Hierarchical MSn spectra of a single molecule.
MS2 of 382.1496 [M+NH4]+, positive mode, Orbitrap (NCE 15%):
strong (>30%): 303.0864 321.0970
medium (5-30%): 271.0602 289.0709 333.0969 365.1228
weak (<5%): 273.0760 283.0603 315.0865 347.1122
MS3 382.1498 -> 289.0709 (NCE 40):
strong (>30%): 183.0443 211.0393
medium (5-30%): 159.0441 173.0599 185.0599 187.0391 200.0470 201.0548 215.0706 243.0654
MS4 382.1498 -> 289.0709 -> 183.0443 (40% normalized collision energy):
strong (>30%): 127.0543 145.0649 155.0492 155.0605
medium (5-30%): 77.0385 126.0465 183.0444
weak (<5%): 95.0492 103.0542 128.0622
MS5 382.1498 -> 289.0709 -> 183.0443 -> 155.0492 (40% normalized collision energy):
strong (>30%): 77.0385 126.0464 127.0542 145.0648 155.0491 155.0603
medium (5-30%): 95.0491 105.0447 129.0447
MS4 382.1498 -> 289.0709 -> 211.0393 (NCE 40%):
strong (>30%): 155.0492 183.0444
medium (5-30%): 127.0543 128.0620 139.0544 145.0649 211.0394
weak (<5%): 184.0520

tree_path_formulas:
C18H24NO8+ -(C3H11NO2)-> C15H13O6+ -(C3H6O4)-> C12H7O2+ -(CO)-> C11H7O+
C18H24NO8+ -(C3H11NO2)-> C15H13O6+ -(C2H6O3)-> C13H7O3+
1. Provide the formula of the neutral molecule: C18H20O8
2. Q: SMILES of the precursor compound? COC(=O)CC1CC2(C(=O)c3c(O)cccc3C2(O)C(=O)OC)C(C)O1
